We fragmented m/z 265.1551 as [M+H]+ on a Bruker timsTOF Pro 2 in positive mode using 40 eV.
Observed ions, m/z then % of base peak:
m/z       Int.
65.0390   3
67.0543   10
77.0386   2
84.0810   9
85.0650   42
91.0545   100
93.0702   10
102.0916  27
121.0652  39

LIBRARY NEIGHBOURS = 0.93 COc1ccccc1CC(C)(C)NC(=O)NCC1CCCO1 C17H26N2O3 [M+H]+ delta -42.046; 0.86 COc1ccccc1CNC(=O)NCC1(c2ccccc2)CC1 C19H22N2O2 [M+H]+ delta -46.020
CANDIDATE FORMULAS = C7H20N8OS (-1.0 ppm), C14H20N2O3 (+1.6 ppm), C7H17FN8O2 (+7.5 ppm); 12 CHNOPSFCl formulas within 10 ppm
FORMULA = C14H20N2O3
DIAGNOSTIC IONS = 91.0545 = benzyl/tropylium
SMILES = COc1ccccc1CNC(=O)NCC1CCCO1
